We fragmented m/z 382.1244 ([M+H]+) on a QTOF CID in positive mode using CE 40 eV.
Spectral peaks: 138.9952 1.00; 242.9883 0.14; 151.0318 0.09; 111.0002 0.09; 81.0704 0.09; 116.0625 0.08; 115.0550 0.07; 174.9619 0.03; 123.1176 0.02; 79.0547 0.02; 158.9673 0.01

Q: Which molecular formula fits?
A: C19H24ClNO3S
Q: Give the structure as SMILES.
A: O=C(NC1CC1C1CCCCC1)C1(S(=O)(=O)c2ccc(Cl)cc2)CC1
